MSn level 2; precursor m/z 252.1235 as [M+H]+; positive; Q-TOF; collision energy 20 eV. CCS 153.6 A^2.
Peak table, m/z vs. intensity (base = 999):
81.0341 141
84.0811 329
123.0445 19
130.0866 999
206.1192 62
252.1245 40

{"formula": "C13H17NO4", "smiles": "O=C(O)C1CCCCN1C(=O)CCc1ccco1"}
